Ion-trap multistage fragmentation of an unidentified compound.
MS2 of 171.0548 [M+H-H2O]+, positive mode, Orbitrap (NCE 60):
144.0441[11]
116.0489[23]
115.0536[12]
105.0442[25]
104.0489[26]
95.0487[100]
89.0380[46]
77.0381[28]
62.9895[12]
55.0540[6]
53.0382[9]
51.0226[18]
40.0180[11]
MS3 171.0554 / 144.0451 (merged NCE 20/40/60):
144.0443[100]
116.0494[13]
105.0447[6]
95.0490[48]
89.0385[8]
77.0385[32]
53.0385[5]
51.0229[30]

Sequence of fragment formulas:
C10H7N2O+, minus CHN gives C9H6NO+
1. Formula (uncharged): C10H8N2O2
2. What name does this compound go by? 3-phenyl-1H-pyrazole-4-carboxylic acid
3. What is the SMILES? O=C(O)c1cn[nH]c1-c1ccccc1
